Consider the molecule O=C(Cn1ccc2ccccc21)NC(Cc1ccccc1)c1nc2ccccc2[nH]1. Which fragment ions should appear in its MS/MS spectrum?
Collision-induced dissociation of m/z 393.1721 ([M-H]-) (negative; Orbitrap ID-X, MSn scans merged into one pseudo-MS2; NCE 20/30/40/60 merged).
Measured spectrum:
- [236.1179]=1.00
- [144.0560]=0.59
- [219.0917]=0.58
- [117.0454]=0.55
- [393.1698]=0.16
- [217.0762]=0.07
- [41.9981]=0.06
- [91.0549]=0.04
